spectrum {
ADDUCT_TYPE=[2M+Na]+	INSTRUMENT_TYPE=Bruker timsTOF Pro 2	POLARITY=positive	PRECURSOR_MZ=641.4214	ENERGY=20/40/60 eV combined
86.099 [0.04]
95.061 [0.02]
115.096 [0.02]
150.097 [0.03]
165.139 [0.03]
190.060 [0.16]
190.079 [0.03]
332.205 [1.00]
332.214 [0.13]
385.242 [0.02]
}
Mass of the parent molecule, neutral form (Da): 309.2165
So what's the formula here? C15H27N5O2
SMILES: O=C(Nc1cnn(CCOC)c1)N1CCC(CN(C)CC)C1
Known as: 3-{[ethyl(methyl)amino]methyl}-N-[1-(2-methoxyethyl)-1H-pyrazol-4-yl]pyrrolidine-1-carboxamide
